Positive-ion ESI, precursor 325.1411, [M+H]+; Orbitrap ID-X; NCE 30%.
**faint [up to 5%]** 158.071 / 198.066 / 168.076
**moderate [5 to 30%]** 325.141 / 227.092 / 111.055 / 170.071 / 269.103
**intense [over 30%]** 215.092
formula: C16H16N6O2
smiles: [nH]1c(C2=C(O)CN(CCc3nc(C)no3)C2=N)nc2ccccc12
